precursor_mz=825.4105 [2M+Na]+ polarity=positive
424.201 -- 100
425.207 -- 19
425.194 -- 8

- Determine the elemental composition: C25H27N3O2
- Instrument: Bruker timsTOF Pro 2
- Energy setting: 40 eV
- Collision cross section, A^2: 280.8
